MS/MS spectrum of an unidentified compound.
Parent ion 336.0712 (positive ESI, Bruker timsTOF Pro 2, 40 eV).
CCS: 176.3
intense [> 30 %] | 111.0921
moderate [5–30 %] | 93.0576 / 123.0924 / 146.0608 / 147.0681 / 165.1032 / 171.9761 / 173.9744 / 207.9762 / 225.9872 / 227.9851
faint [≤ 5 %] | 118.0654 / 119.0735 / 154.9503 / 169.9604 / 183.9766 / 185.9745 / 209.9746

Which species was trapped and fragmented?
[M+H]+
Formula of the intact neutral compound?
C15H18BrN3O
2D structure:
Cc1nn(CCC(=O)Nc2ccc(Br)cc2)c(C)c1C
Which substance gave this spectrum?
N-(4-bromophenyl)-3-(3,4,5-trimethyl-1H-pyrazol-1-yl)propanamide
